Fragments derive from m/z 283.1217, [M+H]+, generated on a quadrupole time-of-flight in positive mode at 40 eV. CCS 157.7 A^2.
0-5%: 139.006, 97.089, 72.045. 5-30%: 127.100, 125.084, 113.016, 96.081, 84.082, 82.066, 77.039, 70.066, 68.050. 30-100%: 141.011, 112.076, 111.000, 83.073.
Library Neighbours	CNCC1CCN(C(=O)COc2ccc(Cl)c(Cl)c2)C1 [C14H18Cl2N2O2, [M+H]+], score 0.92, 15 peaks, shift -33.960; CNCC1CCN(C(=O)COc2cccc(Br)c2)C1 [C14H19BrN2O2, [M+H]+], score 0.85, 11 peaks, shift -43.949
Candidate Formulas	C13H24Cl2O2 (-3.2 ppm), C14H19ClN2O2 (+3.3 ppm), C10H23N2O3PS (-8.1 ppm), C17H15FN2O (-8.6 ppm), C7H16ClFN8O (+8.7 ppm); 27 CHNOPSFCl formulas within 10 ppm
Formula	C14H19ClN2O2
Precursor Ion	C14H20ClN2O2+
Fragments	141.011 C7H6ClO+, 112.076 C6H10NO+, 111.000 C6H4Cl+, 84.082 C5H10N+, 83.073 C5H9N+
Diagnostic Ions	77.039 = phenyl; 70.066 = pyrrolinium (proline/pyrrolidine immonium)
Smiles	CNCC1CCN(C(=O)COc2ccc(Cl)cc2)C1
